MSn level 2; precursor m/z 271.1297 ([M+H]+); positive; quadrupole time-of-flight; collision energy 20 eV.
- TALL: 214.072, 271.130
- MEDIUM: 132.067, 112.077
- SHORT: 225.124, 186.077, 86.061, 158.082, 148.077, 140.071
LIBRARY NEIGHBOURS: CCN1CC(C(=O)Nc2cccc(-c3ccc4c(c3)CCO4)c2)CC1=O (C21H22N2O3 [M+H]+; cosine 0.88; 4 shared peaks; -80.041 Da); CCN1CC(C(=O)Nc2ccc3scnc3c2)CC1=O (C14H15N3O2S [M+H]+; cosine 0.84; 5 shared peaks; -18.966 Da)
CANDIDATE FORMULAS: C10H23O6P (-3.0 ppm), C12H18N2O5 (+3.2 ppm), C10H23FN2OS2 (-4.3 ppm), C15H23ClS (+5.6 ppm), C12H18F4O2 (-6.9 ppm); 22 CHNOPSFCl formulas within 10 ppm
FORMULA: C12H18N2O5
FRAGMENTS: 214.072 C9H12NO5+; 132.067 C5H10NO3+; 112.077 C6H10NO+
SMILES: CCN1CC(C(=O)N2CCOC(C(=O)O)C2)CC1=O
NAME: 4-(1-ethyl-5-oxopyrrolidine-3-carbonyl)morpholine-2-carboxylic acid
